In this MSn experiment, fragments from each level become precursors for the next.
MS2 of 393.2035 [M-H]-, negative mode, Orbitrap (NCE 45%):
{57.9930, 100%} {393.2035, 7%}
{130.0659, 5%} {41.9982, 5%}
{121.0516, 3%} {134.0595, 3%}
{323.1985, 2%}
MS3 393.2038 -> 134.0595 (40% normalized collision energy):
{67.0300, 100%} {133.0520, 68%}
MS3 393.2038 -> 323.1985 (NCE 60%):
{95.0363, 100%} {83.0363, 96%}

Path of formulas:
C21H25N6O2- -(C15H19N2O2)-> C6H6N4-
C21H25N6O2- -(C3H2O2)-> C18H23N6-
Q: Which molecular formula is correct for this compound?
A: C21H26N6O2
Q: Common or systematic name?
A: Quisinostat
Q: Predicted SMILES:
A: Cn1cc(CNCC2CCN(c3ncc(C(=O)NO)cn3)CC2)c2ccccc21
